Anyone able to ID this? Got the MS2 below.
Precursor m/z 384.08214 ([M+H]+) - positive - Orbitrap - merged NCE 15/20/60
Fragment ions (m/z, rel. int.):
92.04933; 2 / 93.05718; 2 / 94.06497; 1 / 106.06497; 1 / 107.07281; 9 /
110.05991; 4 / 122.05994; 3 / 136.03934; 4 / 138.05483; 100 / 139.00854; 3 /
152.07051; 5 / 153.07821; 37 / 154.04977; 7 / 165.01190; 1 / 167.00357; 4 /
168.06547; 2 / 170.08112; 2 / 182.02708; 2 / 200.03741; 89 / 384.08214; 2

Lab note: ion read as [M+H]+, so M = 384.08214 - 1.0073 = 383.0749 Da.
Elemental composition C16H15F2N3O4S (-0.7 ppm, RDBE 10), picked from 85 formulas within 5 ppm.
Formulas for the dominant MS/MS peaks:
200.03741 C8H10NO3S+, loss of C8H6F2N2O
153.07821 C8H11NO2+, loss of C8H5F2N2O2S
152.07051 C8H10NO2+, loss of C8H6F2N2O2S
138.05483 C7H8NO2+, loss of C9H8F2N2O2S
107.07281 C7H9N+, loss of C9H7F2N2O4S
Here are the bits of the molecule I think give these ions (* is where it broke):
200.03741 *[S+]([O-])Cc1nccc(OC)c1OC
153.07821 *Cc1nccc(OC)c1OC
152.07051 *Cc1nccc(OC)c1OC
138.05483 *c1nccc(OC)c1OC
Answer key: pantoprazole (C16H15F2N3O4S); SMILES COc1ccnc(C[S+]([O-])c2nc3ccc(OC(F)F)cc3[nH]2)c1OC
What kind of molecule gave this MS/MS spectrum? Benzimidazoles / Sulfinylbenzimidazoles
